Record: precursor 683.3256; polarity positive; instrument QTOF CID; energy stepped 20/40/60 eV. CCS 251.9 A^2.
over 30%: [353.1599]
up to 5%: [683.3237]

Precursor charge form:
[2M+Na]+
Monoisotopic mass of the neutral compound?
330.1692
Determine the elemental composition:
C17H22N4O3
Looking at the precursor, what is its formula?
C34H44N8NaO6+
